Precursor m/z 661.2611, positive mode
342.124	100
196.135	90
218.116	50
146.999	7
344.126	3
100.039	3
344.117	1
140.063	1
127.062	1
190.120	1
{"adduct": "[2M+Na]+", "formula": "C16H21N3O2S", "fragments": "342.124 C16H21N3NaO2S+, 146.999 C5H4N2NaS+", "smiles": "CC1CCCC(C)N1C(=O)CCc1nc(-c2ccsc2)no1", "name": "1-[(2R,6S)-2,6-dimethylpiperidin-1-yl]-3-[3-(thiophen-3-yl)-1,2,4-oxadiazol-5-yl]propan-1-one", "instrument": "Bruker timsTOF Pro 2", "collision_energy": "60 eV", "ccs": "244.5"}
